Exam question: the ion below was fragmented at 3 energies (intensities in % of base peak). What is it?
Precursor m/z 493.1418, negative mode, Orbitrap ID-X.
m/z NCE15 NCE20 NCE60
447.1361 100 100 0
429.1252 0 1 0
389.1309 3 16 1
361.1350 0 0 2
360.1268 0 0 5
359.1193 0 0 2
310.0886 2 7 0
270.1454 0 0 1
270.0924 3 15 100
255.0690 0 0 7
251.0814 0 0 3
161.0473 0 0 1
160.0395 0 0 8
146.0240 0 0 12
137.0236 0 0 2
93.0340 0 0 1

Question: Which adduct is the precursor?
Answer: [M+HCOO]-
Question: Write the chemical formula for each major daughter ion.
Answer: 447.1361 C25H20FN2O5-; 389.1309 C23H18FN2O3-
Question: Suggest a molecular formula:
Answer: C25H21FN2O5
Question: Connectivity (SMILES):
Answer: c1cc(CN2CCc3c(OCC(=O)Nc4ccc5c(c4)OCO5)cccc3C2=O)ccc1F
